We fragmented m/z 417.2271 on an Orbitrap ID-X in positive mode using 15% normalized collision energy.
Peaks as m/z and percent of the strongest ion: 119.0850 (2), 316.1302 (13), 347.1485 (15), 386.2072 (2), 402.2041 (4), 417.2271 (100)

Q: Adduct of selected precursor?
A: [M+H]+
Q: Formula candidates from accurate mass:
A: C24H32O6 (-0.2 ppm), C18H33FN6S2 (+1.5 ppm), C19H32F4O5 (+3.0 ppm); 47 CHNOPSFCl formulas within 5 ppm
Q: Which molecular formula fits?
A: C24H32O6
Q: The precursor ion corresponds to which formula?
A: C24H33O6+
Q: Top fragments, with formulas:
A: 402.2041 C23H30O6+; 347.1485 C19H23O6+; 316.1302 C18H20O5+
Q: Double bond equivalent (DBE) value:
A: 9
Q: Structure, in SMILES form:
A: COc1cc2c(c(OC)c1OC)-c1c(cc(OC)c(OC)c1OC)CC(C)C(C)C2
Q: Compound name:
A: schisandrin A
Q: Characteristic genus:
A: Schisandra
